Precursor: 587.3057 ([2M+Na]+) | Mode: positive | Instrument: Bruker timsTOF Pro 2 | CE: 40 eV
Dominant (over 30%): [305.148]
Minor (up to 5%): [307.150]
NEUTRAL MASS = 282.1580
FORMULA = C14H22N2O4
